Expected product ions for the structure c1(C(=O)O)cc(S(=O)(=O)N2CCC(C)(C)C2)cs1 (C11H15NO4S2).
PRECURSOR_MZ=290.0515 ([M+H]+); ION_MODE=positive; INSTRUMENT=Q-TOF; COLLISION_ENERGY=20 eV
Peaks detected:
98.097|0.225 [C6H12N+]
99.105|0.169 [C6H13N+]
124.087|0.059
125.096|0.107
190.948|0.370 [C5H3O4S2+]
219.973|0.637 [C6H6NO4S2+]
221.966|0.021
290.052|1.000 [C11H16NO4S2+]
CCS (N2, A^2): 162.1
